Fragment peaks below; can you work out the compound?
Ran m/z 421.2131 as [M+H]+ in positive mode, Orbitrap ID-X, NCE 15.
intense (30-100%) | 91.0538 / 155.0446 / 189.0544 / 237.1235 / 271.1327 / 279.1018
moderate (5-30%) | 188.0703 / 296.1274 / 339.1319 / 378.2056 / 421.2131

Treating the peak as [M+H]+ leaves a neutral of 421.2131 - 1.0073 = 420.2058 Da.
Note: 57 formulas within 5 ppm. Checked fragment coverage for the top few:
C20H31F3N2O2S 0.0 ppm, 91%
C22H29FN2O5 -0.5 ppm, 92%
C25H28N2O4 +2.2 ppm, 100%
Result: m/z 339.1319 explained (C19H19N2O4+, C25H28N2O4); not explained (C22H29FN2O5).
We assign C25H28N2O4, which fits the MS/MS peaks best (+2.2 ppm; RDBE = 13).
Interpretation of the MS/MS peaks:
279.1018 C18H15O3+, loss of C7H14N2O
271.1327 C17H19O3+, loss of C8H10N2O
189.0544 C11H9O3+, loss of C14H20N2O
155.0446 C6H7N2O3+, loss of C19H22O
91.0538 C7H7+, loss of C18H22N2O4; benzyl/tropylium
Q: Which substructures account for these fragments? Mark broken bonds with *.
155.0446 *OC(=O)C1=C(C)NC(=O)NC1*
91.0538 *Cc1ccccc1
The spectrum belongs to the C25H28N2O4 compound CC1=C(C(=O)OC2CCCC2C)C(c2ccccc2OCc2ccccc2)NC(=O)N1.
